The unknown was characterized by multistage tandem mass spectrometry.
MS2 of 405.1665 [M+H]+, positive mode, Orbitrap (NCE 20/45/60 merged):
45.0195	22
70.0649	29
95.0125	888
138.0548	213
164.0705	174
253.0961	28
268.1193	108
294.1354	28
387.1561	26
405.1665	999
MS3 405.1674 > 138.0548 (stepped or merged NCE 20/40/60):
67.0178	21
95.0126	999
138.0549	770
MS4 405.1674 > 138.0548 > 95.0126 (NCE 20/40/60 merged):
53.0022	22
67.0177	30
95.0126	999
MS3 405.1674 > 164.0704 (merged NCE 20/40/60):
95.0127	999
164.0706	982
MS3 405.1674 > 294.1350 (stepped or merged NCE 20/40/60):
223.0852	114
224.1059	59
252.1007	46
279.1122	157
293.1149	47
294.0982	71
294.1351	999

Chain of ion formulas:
C21H21N6O3+ -(C14H13N5O)-> C7H8NO2+ -(C2H5N)-> C5H3O2+
C21H21N6O3+ -(C12H11N5O)-> C9H10NO2+
C21H21N6O3+ -(C5H5NO2)-> C16H16N5O+
{"formula": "C21H20N6O3", "smiles": "COc1ccc(-n2ncc3c(N4CCN(C(=O)c5ccco5)CC4)ncnc32)cc1"}
